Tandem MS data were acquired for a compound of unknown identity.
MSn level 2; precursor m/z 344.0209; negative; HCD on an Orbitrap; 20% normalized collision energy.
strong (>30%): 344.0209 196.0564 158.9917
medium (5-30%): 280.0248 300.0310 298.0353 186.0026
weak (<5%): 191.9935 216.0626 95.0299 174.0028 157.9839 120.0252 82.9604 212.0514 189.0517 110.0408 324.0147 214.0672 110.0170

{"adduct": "[M-H]-", "neutral_mass": "345.0283", "neutral_losses": "CO2 (carbon dioxide) to 300.0310", "formula": "C14H10F3NO4S", "smiles": "O=C(O)c1ccc(F)c(CNS(=O)(=O)c2ccc(F)cc2F)c1"}
